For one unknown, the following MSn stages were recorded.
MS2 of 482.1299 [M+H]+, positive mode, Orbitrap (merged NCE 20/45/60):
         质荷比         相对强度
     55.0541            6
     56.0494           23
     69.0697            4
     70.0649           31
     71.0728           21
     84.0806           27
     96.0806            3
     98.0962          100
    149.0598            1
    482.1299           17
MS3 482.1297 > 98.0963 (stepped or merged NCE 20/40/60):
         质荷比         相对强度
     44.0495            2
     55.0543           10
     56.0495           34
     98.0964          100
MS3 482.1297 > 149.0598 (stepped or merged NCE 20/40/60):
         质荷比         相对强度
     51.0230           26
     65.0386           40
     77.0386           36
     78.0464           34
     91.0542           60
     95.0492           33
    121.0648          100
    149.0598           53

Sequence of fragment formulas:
C25H25ClN3O3S+ -(C19H13ClN2O3S)-> C6H12N+
C25H25ClN3O3S+ -(C16H16ClN3OS)-> C9H9O2+
MolecularFormula: C25H24ClN3O3S
Structure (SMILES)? c1cc(-n2cnc3cc(-c4ccc(Cl)cc4)sc3c2=O)cc(OC)c1OCCN1CCCC1
